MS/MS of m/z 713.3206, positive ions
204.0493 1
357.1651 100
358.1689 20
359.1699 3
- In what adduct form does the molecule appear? [2M+H]+
- what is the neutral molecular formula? C15H19F3N6O
- Detected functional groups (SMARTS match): lactam; pyrimidine; trifluoromethyl
- In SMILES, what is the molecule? CC(C)(C)C1NC(=O)CCC1Nc1cc(C(F)(F)F)nc2ncnn12
- Instrument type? Bruker timsTOF Pro 2
- Which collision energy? 40 eV
- CCS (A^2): 243.7
